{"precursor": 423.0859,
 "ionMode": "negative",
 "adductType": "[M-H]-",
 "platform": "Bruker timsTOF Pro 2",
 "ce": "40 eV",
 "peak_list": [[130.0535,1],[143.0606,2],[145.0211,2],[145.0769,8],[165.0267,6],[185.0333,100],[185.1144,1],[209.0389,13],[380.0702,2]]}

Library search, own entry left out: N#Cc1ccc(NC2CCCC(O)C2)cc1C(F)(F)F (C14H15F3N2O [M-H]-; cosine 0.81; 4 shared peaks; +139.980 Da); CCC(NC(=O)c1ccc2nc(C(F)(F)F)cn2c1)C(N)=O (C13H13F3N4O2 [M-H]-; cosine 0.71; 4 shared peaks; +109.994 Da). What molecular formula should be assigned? C17H15F3N6O2S. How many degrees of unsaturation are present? 12. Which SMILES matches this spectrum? NS(=O)(=O)c1ccc2c(c1)CCN2Cc1nnnn1-c1ccc(C(F)(F)F)cc1.
